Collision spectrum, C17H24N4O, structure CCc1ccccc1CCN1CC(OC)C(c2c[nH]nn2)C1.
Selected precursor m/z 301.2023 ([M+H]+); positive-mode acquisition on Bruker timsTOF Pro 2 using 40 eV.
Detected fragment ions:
peak_mz      abundance    label
105.0705     1.000        C8H9+
133.1019     0.537        C10H13+
91.0549      0.118        C7H7+
131.0862     0.069        C10H11+
79.0553      0.058        C6H7+
103.0548     0.058        C8H7+
80.0505      0.058        C5H6N+
77.0397      0.034        C6H5+
117.0704     0.029        C9H9+
181.1091     0.029        C8H13N4O+
121.0767     0.021
Ion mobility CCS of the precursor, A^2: 171.2
